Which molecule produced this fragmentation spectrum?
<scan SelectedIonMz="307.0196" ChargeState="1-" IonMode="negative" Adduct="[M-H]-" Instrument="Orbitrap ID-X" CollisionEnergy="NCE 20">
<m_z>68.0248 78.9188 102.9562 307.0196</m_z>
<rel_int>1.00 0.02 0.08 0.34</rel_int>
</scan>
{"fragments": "68.0248 C2H2N3-", "formula": "C12H13BrN4O", "rdbe": "8", "smiles": "CC(CNC(=O)c1cccc(Br)c1)n1cncn1"}
